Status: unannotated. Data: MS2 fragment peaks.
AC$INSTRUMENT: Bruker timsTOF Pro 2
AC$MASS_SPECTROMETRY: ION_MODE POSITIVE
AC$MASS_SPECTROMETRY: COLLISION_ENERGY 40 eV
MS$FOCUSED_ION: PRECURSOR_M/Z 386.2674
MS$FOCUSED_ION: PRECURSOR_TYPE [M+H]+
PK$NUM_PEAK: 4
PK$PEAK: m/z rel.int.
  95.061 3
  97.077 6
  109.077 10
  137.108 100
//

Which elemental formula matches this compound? C20H31N7O
Any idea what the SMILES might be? Cc1nc(C(=O)N(C)Cc2cn(C)nc2C(C)C)nc(N2CCC(N)C2)c1C
